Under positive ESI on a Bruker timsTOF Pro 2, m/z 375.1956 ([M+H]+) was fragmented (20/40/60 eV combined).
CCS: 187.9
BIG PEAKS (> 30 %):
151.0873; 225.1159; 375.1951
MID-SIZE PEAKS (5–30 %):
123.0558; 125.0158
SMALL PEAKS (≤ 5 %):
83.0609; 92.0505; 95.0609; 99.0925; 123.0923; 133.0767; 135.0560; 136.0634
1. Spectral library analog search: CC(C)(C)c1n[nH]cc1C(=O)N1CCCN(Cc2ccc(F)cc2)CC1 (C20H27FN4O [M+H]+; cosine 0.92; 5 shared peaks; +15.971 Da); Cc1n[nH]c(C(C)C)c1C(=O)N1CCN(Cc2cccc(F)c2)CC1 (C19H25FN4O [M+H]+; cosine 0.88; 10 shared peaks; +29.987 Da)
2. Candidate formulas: C20H27ClN4O (+2.6 ppm), C13H24ClFN10 (+6.8 ppm), C21H30N2S2 (+8.8 ppm); 72 CHNOPSFCl formulas within 10 ppm
3. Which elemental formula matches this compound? C20H27ClN4O
4. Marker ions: 125.0158 = chlorobenzyl
5. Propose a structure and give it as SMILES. C1CCN(C(=O)c2c(C)n[nH]c2C(C)C)CCN1Cc1ccc(Cl)cc1
6. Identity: 1-[(4-chlorophenyl)methyl]-4-[3-methyl-5-(propan-2-yl)-1H-pyrazole-4-carbonyl]-1,4-diazepane
